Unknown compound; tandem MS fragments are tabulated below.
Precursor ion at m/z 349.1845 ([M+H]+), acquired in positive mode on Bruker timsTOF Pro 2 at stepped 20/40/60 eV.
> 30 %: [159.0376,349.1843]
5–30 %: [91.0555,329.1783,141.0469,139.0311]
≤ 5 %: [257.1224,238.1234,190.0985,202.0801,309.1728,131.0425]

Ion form [M+H]+; neutral M computed as 349.1845 - 1.0073 = 348.1772.
42 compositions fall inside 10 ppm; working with C18H22F2N4O (+3.0 ppm; RDBE 9).
Fragment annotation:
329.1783 C18H22FN4O+, loss of hydrogen fluoride (FH)
257.1224 C11H15F2N4O+, loss of toluene (C7H8)
159.0376 C6H5F2N2O+, loss of C12H18N2
141.0469 C6H6FN2O+, loss of C12H17FN2
139.0311 C6H4FN2O+, loss of C12H19FN2
Fragment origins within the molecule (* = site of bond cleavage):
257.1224 *N1CCN(C(=O)c2cnn(C)c2C(F)F)C(C)C1
159.0376 *C(=O)c1cnn(C)c1C(F)F
Answer: (2R)-4-benzyl-1-[5-(difluoromethyl)-1-methyl-1H-pyrazole-4-carbonyl]-2-methylpiperazine; C18H22F2N4O; C1(C)CN(Cc2ccccc2)CCN1C(=O)c1cnn(C)c1C(F)F
